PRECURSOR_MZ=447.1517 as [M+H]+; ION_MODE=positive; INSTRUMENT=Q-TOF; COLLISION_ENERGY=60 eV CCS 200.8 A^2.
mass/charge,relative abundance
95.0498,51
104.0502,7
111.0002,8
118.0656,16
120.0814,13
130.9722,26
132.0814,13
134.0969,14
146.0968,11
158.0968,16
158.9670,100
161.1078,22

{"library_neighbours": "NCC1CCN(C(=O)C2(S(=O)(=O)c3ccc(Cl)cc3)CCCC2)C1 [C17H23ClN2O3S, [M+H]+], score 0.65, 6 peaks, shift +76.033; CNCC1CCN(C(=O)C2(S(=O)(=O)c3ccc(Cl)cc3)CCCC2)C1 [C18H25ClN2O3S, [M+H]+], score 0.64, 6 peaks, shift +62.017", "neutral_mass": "446.1431", "formula": "C23H27ClN2O3S", "smiles": "O=C(N1CCCN(c2ccccc2)CC1)C1(S(=O)(=O)c2ccc(Cl)cc2)CCCC1"}
